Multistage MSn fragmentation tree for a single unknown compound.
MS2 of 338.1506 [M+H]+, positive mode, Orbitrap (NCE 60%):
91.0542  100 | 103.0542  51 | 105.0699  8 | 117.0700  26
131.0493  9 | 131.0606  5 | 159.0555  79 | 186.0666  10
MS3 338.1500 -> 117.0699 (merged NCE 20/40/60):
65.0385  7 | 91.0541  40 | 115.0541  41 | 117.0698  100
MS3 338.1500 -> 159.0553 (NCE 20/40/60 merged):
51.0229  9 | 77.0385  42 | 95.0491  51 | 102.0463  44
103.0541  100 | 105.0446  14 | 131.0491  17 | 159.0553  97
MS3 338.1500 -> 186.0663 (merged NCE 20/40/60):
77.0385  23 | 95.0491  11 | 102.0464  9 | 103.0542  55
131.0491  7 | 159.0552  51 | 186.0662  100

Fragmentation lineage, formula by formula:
C19H20N3O3+ -(C10H11N3O3)-> C9H9+
C19H20N3O3+ -(C10H13NO2)-> C9H7N2O+
C19H20N3O3+ -(C9H12O2)-> C10H8N3O+
Q: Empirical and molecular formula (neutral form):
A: C19H19N3O3
Q: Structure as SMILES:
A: O=C(Cc1n[nH]c(=O)c2ccccc12)NC(CO)Cc1ccccc1
